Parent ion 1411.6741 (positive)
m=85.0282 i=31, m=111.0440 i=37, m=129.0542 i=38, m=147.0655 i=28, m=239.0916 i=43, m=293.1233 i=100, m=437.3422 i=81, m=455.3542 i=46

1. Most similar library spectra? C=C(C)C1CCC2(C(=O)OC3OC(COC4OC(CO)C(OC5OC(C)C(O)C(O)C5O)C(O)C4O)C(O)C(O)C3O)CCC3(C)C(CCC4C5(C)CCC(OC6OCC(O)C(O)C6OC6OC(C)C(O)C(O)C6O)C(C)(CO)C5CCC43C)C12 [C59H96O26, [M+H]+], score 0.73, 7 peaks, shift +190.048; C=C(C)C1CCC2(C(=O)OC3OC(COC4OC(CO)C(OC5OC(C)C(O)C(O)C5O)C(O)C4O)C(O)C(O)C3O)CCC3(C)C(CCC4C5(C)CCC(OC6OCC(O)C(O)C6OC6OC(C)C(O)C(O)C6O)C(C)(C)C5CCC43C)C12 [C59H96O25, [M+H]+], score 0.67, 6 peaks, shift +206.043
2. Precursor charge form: [M+H]+
3. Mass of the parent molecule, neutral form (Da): 1410.6667
4. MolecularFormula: C66H106O32
5. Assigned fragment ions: 293.1233 C12H21O8+; 129.0542 C6H9O3+; 111.0440 C6H7O2+
6. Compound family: Lipids and lipid-like molecules > Prenol lipids > Terpene glycosides
7. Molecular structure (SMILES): CC1OC(OC2C(C)OC(OC3C(OC(=O)C45CCC(C)(C)CC4C4=CCC6C7(C)CCC(OC8OC(C(=O)O)C(O)C(O)C8OC8OC(CO)C(O)C(OC9OC(C)C(O)C(O)C9O)C8O)C(C)(CO)C7CCC6(C)C4(C)CC5)OC(CO)C(O)C3O)C(O)C2O)C(O)C(O)C1O
8. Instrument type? Orbitrap ID-X
9. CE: NCE 20
